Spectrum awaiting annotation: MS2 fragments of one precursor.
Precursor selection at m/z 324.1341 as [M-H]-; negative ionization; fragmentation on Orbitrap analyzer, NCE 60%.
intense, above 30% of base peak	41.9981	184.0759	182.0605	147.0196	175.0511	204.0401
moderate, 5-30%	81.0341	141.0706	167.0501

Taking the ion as [M-H]-, the neutral mass is 324.1341 + 1.0073 = 325.1414 Da.
Accurate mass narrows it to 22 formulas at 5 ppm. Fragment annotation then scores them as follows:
C12H20N7O2P -0.7 ppm, 100%
C11H16FN9O2 +0.9 ppm, 100%
C18H19N3O3 -3.9 ppm, 100%
C9H21FN7O3P -4.2 ppm, 91%
Candidate C18H19N3O3 preferred (-3.9 ppm, RDBE 11); candidates such as C12H20N7O2P achieve the same coverage only with more heteroatom kinds.
Assign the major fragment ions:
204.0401 C9H6N3O3-, loss of C9H12
184.0759 C12H10NO-, loss of C6H8N2O2
182.0605 C12H8NO-, loss of C6H10N2O2
175.0511 C9H7N2O2-, loss of C9H11NO
167.0501 C12H7O-, loss of C6H11N3O2
147.0196 C7H3N2O2-, loss of C11H15NO
41.9981 CNO-, loss of C17H18N2O2; cyanate
Each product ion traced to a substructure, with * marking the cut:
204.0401 *Cn1cc(C(=O)N*)cc(C(=O)NC)c1=O
184.0759 *c1cc(*)c(=O)n(Cc2ccccc2)c1
182.0605 *c1cc(*)c(=O)n(Cc2ccccc2)c1
175.0511 *c1cc(C(=O)NC2CC2)cn(*)c1=O
What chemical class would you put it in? Organoheterocyclic compounds > Pyridines and derivatives > Pyridinecarboxylic acids and derivatives
It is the C18H19N3O3 compound drawn as CNC(=O)c1cc(C(=O)NC2CC2)cn(Cc2ccccc2)c1=O.
